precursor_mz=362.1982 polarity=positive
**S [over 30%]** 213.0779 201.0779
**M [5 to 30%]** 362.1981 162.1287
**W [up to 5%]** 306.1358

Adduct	[M+H]+
Formula	C21H23N5O
Groups	aniline nitrogen; benzene ring; pyrimidine
Smiles	CCC(C)c1ccccc1NCc1nnc2n(C)c(=O)c3ccccc3n12
Instrument	Bruker timsTOF Pro 2
Collision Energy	20 eV
Ccs	191.8
